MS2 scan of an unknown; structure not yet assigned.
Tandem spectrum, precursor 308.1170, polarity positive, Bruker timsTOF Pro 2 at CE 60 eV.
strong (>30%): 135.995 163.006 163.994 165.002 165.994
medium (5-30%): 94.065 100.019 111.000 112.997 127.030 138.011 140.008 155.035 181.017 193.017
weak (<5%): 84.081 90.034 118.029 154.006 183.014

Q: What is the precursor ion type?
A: [M+H]+
Q: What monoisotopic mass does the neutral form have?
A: 307.1088
Q: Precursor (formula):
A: C15H19ClN3O2+
Q: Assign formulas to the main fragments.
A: 193.017 C9H6ClN2O+, 181.017 C8H6ClN2O+, 163.006 C8H4ClN2+, 127.030 C8H3N2+, 94.065 C6H8N+, 84.081 C5H10N+
Q: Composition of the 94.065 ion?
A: C6H8N+
Q: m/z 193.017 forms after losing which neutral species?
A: C6H13NO
Q: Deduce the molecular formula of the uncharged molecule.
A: C15H18ClN3O2
Q: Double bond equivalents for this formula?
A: 8
Q: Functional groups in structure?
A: alcohol, tertiary amine, benzene ring, pyrimidine, aryl chloride
Q: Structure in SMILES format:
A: CN(CC(O)Cn1cnc2c(Cl)cccc2c1=O)C1CC1
